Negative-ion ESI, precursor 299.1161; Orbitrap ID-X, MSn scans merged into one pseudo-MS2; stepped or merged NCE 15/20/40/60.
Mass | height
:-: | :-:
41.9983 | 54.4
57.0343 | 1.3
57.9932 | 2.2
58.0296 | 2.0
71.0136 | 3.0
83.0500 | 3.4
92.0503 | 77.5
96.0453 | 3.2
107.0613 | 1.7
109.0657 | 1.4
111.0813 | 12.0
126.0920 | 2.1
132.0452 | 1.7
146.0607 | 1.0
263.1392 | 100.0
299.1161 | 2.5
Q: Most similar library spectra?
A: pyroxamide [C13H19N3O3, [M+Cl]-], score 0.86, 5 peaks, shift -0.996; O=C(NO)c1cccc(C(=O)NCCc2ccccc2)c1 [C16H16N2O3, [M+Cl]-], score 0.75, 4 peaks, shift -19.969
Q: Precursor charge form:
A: [M+Cl]-
Q: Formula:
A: C14H20N2O3
Q: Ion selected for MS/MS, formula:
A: C14H20ClN2O3-
Q: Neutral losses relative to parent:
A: ClH (hydrogen chloride) to 263.1392
Q: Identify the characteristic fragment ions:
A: 41.9983 = cyanate
Q: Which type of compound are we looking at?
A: Benzenoids > Benzene and substituted derivatives
Q: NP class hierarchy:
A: Amino acids and Peptides > Small peptides > Dipeptides
Q: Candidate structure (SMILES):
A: O=C(CCCCCCC(=O)Nc1ccccc1)NO
Q: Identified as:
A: Vorinostat
